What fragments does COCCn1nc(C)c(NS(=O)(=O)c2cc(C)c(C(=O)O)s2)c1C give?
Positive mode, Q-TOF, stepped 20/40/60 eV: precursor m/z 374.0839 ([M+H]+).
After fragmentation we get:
69.0455:0.04
83.0611:0.10
95.0611:0.03
96.0687:0.04
97.0766:0.10
100.0763:0.06
107.0609:0.02
122.0718:0.02
124.0874:0.18
128.0950:0.08
168.1136:0.31
374.0857:1.00
